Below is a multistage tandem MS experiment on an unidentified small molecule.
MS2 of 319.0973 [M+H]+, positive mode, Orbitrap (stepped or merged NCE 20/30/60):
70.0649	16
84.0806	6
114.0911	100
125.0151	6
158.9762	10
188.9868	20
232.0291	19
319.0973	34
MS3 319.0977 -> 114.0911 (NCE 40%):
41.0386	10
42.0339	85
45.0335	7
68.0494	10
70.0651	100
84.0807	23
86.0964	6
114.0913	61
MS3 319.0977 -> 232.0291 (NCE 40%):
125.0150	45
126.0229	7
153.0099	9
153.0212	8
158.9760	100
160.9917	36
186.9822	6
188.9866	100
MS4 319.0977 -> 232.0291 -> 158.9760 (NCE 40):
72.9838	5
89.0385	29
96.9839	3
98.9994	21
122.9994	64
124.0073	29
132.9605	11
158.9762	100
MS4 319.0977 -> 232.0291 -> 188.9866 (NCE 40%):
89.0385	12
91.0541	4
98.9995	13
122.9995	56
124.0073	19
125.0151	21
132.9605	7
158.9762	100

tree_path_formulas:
C14H21Cl2N2O2+ -(C8H9Cl2NO)-> C6H12NO+
C14H21Cl2N2O2+ -(C4H9NO)-> C10H12Cl2NO+ -(C3H7NO)-> C7H5Cl2+
C14H21Cl2N2O2+ -(C4H9NO)-> C10H12Cl2NO+ -(C2H5N)-> C8H7Cl2O+
Formula: C14H20Cl2N2O2
Name: N-(3,5-dichloro-2-methoxybenzyl)-2-(morpholin-4-yl)ethanamine
Smiles: C(CNCc1cc(Cl)cc(Cl)c1OC)N1CCOCC1
